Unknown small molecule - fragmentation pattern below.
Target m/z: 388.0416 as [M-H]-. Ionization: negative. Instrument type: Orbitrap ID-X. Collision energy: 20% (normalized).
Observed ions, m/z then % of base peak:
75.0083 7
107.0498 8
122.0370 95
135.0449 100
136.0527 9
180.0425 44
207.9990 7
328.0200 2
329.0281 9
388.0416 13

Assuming [M-H]-, subtracting the adduct gives 388.0416 + 1.0073 = 389.0489 Da for the neutral.
Within 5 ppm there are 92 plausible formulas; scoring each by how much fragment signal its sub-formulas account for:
C19H16ClNO4S +0.1 ppm, 100%
C11H12ClN7O7 +0.5 ppm, 100%
C16H11N3O9 -1.7 ppm, 100%
C19H16ClNO4S and C16H11N3O9 tie on the fragments. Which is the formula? C19H16ClNO4S (+0.1 ppm, RDBE 12).
Peak-by-peak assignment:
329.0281 C17H12ClNO2S-, loss of C2H3O2
207.9990 C10H7ClNS-, loss of C9H8O4
135.0449 C8H7O2-, loss of C11H8ClNO2S
107.0498 C7H7O-, loss of C12H8ClNO3S
75.0083 C2H3O3-, loss of C17H12ClNOS
Explained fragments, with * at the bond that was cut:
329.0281 *Oc1ccc(OCc2nc(-c3ccccc3Cl)cs2)cc1C
207.9990 *Cc1nc(-c2ccccc2Cl)cs1
75.0083 *OCC(=O)O
It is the C19H16ClNO4S compound drawn as Cc1cc(OCc2nc(-c3ccccc3Cl)cs2)ccc1OCC(=O)O.
